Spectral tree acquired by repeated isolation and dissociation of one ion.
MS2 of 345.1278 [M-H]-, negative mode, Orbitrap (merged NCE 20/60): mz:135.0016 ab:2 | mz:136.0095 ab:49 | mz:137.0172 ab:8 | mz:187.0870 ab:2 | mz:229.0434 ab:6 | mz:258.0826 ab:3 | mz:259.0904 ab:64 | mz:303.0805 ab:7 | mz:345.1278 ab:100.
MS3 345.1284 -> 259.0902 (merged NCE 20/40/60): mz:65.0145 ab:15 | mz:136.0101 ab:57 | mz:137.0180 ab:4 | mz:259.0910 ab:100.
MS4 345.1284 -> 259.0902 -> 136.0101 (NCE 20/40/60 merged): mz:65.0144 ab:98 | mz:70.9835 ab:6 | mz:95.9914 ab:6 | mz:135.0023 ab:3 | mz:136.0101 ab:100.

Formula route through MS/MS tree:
C18H21N2O3S- -(C4H6O2)-> C14H15N2OS- -(C8H11O)-> C6H4N2S-
FORMULA	C18H22N2O3S
SMILES	Cc1c(C(=O)OC(C)C)sc(NC(=O)C2CC3CCC2C3)c1C#N
